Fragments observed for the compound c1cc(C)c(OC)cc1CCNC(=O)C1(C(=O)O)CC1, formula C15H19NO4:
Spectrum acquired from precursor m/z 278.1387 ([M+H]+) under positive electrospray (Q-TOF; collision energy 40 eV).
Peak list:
# >30%
91.0549 [C7H7+]; 119.0863 [C9H11+]; 149.0970 [C10H13O+]; 192.1029 [C11H14NO2+]
# 5-30%
95.0135 [C5H3O2+]; 103.0552 [C8H7+]; 113.0242 [C5H5O3+]; 115.0552 [C9H7+]; 117.0704 [C9H9+]; 134.0735 [C9H10O+]; 147.0814 [C10H11O+]; 163.0767 [C10H11O2+]; 164.1078 [C10H14NO+]; 174.0922 [C11H12NO+]; 177.0793 [C10H11NO2+]; 199.0993 [C13H13NO+]
# <5%
104.0619 [C8H8+]; 119.0498 [C8H7O+]; 200.1074 [C13H14NO+]; 214.1236 [C14H16NO+]
